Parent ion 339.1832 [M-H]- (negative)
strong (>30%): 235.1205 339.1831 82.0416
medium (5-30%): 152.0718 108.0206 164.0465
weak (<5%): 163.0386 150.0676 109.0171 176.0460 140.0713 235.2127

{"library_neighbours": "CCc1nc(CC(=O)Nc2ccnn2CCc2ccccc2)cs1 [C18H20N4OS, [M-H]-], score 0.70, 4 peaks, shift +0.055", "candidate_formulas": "C19H24N4O2 (+1.6 ppm), C15H20N10 (+9.5 ppm), C19H29FO2S (+9.5 ppm); 38 CHNOPSFCl formulas within 10 ppm", "formula": "C19H24N4O2", "fragments": "235.1205 C11H15N4O2-, 164.0465 C7H6N3O2-, 152.0718 C8H10NO2-, 108.0206 C4H2N3O-, 82.0416 C3H4N3-", "rdbe": "10", "smiles": "CC(C)N1CC(C(=O)Nc2ccnn2CCc2ccccc2)CC1=O", "instrument": "Bruker timsTOF Pro 2", "collision_energy": "stepped 20/40/60 eV", "ccs": "187.5"}
